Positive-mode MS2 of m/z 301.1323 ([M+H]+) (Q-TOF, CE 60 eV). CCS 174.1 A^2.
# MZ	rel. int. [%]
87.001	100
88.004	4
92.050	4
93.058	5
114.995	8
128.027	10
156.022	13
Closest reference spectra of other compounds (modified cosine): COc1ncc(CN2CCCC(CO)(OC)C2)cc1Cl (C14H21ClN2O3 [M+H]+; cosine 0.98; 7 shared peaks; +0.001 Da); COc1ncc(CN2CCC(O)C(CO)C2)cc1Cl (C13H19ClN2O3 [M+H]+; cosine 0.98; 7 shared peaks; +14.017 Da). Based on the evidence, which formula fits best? C14H21ClN2O3. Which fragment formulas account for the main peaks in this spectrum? 156.022 C7H7ClNO+; 128.027 C6H7ClN+; 93.058 C6H7N+; 92.050 C6H6N+. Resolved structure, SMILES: COc1ncc(CN2CC(CO)OC(C)(C)C2)cc1Cl.
